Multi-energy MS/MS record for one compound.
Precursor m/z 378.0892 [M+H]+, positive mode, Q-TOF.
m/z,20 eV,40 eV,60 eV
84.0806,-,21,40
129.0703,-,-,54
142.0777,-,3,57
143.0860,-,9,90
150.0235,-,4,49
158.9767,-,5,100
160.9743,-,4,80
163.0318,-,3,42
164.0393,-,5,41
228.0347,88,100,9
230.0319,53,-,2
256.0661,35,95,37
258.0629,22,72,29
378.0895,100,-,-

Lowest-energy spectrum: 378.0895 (C17H18Cl2N5O+) on top. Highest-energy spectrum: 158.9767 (C7H5Cl2+) on top.
{"formula": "C17H17Cl2N5O", "smiles": "C1CN(C(=O)C(C)n2cnc(C#N)n2)CCC1c1c(Cl)cccc1Cl"}
